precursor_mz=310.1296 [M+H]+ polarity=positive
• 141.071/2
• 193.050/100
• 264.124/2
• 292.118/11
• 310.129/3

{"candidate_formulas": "C16H15N5O2 (-0.8 ppm), C15H19NO6 (+3.5 ppm), C9H20FN7S2 (+5.7 ppm), C15H20ClN3O2 (-6.7 ppm), C9H20N5O5P (+6.9 ppm); 29 CHNOPSFCl formulas within 10 ppm", "formula": "C15H19NO6", "smiles": "C(=O)(O)C(C)(C)CNC(=O)c1cc(OC)c2c(c1)OCCO2", "instrument": "Bruker timsTOF Pro 2", "collision_energy": "20 eV"}
